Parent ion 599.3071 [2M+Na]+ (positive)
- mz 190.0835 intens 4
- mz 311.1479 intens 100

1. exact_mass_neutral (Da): 288.1586
2. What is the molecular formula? C15H20N4O2
3. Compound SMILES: CCn1nc(C)nc1NC(=O)COc1ccc(C)c(C)c1
4. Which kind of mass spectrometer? Bruker timsTOF Pro 2
5. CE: 40 eV
6. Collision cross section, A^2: 261.3
